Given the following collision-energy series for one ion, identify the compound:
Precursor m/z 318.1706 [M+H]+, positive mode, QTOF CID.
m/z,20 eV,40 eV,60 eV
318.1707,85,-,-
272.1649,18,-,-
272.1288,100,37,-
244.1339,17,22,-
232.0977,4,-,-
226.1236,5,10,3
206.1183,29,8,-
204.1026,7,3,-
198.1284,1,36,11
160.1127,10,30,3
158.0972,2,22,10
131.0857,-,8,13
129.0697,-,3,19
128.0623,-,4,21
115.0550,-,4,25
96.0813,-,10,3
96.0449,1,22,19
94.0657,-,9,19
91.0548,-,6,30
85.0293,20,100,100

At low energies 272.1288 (C16H18NO3+) dominates the spectrum; 85.0293 (C4H5O2+) does so at high energies.
{"fragments": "272.1649 C17H22NO2+, 272.1288 C16H18NO3+, 244.1339 C15H18NO2+, 206.1183 C12H16NO2+, 198.1284 C14H16N+, 160.1127 C11H14N+, 158.0972 C11H12N+, 131.0857 C10H11+", "formula": "C18H23NO4", "smiles": "c1cccc(C2(C(=O)O)CCN(C(=O)C3CC3OCC)CC2)c1"}
